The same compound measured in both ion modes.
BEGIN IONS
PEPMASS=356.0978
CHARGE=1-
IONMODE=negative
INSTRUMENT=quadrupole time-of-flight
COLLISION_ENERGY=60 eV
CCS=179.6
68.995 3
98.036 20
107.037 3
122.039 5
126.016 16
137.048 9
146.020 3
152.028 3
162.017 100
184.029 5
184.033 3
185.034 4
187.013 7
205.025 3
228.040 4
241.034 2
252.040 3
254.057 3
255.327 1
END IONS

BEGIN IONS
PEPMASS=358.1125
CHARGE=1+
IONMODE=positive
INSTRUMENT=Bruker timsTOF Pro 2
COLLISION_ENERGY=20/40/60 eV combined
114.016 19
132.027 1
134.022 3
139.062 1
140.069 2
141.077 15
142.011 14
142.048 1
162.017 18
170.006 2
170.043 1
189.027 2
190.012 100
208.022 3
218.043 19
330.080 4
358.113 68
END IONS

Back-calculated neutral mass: 357.1051 from 356.0978 as [M-H]-, 357.1052 from 358.1125 as [M+H]+.
Composition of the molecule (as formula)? C14H14F3N5O3
Formula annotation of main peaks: from the [M+H]+ precursor, 330.080 C12H11F3N5O3+, 218.043 C9H7F3NO2+, 190.012 C7H3F3NO2+, 162.017 C6H3F3NO+, 141.077 C5H9N4O+
Structure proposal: CCOc1nc(C(F)(F)F)ccc1C(=O)N1CCn2c(n[nH]c2=O)C1
Identity: 7-[2-ethoxy-6-(trifluoromethyl)pyridine-3-carbonyl]-2H,3H,5H,6H,7H,8H-[1,2,4]triazolo[4,3-a]pyrazin-3-one
